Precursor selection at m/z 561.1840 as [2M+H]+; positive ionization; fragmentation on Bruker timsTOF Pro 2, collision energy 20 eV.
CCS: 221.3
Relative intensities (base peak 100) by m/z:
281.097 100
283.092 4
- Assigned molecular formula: C13H16N2O3S
- RDB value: 7
